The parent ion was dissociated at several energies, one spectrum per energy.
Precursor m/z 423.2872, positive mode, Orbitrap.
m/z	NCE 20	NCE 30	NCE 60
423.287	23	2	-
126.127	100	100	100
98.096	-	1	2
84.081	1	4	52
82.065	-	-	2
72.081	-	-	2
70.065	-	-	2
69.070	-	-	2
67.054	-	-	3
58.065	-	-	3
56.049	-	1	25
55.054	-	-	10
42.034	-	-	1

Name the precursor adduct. [M+H]+. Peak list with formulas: 126.127 C8H16N+; 84.081 C5H10N+; 56.049 C3H6N+; 55.054 C4H7+. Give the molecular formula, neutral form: C24H34N6O. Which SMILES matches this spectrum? CC(C)N1CCC(N2CCCN(c3cccc(C(=O)Nc4ccncc4)n3)CC2)CC1.
